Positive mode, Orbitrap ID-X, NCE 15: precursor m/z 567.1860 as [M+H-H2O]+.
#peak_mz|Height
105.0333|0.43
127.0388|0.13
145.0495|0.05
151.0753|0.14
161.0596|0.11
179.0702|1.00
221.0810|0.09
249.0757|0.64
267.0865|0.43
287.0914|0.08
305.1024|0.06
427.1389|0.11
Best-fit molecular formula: C30H32O12. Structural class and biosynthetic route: Terpenoids > Monoterpenoids. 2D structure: CC12CC3(O)OC(O1)C1(COC(=O)c4ccccc4)C3CC21OC1OC(COC(=O)c2ccccc2)C(O)C(O)C1O. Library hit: Benzoylpaeoniflorin.
